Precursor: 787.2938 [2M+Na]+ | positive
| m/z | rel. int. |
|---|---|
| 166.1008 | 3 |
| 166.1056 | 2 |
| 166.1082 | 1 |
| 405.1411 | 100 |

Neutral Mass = 382.1529
Formula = C17H18F4N6
Groups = tertiary amine, benzene ring, pyrimidine, trifluoromethyl, aryl fluoride
Smiles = c1cc(C(CNc2cc(C)nc3nc(C(F)(F)F)nn23)N(C)C)ccc1F
Instrument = Bruker timsTOF Pro 2
Collision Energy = 20/40/60 eV combined
Ccs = 287.3
